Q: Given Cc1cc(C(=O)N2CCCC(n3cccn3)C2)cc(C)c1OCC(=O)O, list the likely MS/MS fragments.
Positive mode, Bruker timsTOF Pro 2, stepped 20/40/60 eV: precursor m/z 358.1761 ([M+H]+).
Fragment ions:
77.0389 [4] [C6H5+]
91.0544 [7] [C7H7+]
93.0701 [3] [C7H9+]
120.0575 [7] [C6H6N3+]
121.0651 [7] [C8H9O+]
137.0602 [5] [C8H9O2+]
148.0527 [4]
149.0604 [39] [C9H9O2+]
207.0661 [100] [C11H11O4+]
358.1767 [25] [C19H24N3O4+]
